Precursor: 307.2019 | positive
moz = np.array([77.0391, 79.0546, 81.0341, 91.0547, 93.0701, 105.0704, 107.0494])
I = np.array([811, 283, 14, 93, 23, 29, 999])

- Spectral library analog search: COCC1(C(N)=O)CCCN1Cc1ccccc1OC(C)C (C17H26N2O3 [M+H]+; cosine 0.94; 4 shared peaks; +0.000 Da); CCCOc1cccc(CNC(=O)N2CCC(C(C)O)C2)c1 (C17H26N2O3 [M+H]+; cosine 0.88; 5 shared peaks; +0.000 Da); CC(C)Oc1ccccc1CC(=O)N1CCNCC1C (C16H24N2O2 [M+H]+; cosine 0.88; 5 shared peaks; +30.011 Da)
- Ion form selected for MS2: [M+H]+
- Molecular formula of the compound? C17H26N2O3
- MS2 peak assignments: 107.0494 C7H7O+; 91.0547 C7H7+; 79.0546 C6H7+; 77.0391 C6H5+
- Can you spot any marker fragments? 91.0547 = benzyl/tropylium; 77.0391 = phenyl
- What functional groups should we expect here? amide; tertiary amine; benzene ring; morpholine
- Structure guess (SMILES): CNC(=O)C1CN(Cc2cccc(OCC(C)C)c2)CCO1
- Instrument: Bruker timsTOF Pro 2
- Collision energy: 60 eV
- CCS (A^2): 184.8
